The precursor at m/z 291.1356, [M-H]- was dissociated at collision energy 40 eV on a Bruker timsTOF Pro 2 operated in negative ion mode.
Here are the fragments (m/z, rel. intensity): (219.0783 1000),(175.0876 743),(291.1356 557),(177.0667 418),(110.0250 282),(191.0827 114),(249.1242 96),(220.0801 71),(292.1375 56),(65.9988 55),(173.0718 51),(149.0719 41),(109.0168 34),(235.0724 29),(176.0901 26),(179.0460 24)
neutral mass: 292.1423
precursor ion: C15H19N2O4-
fragments: 219.0783 C11H11N2O3-; 177.0667 C9H9N2O2-; 175.0876 C10H11N2O-
formula: C15H20N2O4
rdbe: 7
groups: amide, phenol, pyridine, piperidine
smiles: O=C(c1cc(O)cc(O)n1)N1CCCC(OCC2CC2)C1
